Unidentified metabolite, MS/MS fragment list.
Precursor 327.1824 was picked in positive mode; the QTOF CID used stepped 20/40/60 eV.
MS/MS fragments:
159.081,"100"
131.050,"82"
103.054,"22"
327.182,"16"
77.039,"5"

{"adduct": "[M+H]+", "formula": "C18H22N4O2", "smiles": "c1cc(C(=O)N2CCOCC2c2ncnn2C)ccc1C1CCC1"}
